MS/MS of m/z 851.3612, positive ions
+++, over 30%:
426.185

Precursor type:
[2M+H]+
Give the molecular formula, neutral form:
C23H27N3O3S
Groups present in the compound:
amide, sulfonamide, benzene ring, indole, piperidine
What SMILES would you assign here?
CCS(=O)(=O)NCc1ccc(C(=O)N2CCC(c3cc4ccccc4[nH]3)CC2)cc1
Instrument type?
Bruker timsTOF Pro 2
Which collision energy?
20 eV
Collision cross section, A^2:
285.8
